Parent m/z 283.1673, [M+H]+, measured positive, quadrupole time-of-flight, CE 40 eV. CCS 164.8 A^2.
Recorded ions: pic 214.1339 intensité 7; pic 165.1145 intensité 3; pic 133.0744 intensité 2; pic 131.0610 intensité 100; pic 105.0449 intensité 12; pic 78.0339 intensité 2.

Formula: C15H18N6
Name: 1-({imidazo[1,2-a]pyridin-2-yl}methyl)-2-(1H-1,2,4-triazol-3-yl)piperidine
Smiles: c1ccn2cc(CN3CCCCC3c3nc[nH]n3)nc2c1
